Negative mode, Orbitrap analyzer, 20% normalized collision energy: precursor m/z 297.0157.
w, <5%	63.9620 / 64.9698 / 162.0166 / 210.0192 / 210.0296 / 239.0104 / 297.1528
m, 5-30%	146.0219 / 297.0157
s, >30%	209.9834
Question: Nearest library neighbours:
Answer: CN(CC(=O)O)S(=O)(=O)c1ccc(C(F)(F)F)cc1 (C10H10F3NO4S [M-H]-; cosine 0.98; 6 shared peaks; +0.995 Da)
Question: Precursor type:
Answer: [M-H]-
Question: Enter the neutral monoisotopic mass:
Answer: 298.0235
Question: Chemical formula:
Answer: C9H9F3N2O4S
Question: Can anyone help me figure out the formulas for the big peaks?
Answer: 146.0219 C6H3F3N-; 64.9698 HO2S-
Question: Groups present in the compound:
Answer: carboxylic acid; sulfonamide; pyridine; trifluoromethyl
Question: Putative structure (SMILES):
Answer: CN(CC(=O)O)S(=O)(=O)c1ccc(C(F)(F)F)nc1
